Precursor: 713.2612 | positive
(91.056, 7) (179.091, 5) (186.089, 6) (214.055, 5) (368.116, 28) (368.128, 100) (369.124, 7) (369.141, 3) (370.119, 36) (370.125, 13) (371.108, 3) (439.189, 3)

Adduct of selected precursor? [2M+Na]+. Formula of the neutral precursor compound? C17H20ClN5O. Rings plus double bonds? 10. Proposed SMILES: CNC(=O)c1ccc(N2CCN(C)C(c3ccccc3Cl)C2)nn1. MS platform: Bruker timsTOF Pro 2. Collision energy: 60 eV. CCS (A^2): 257.3.
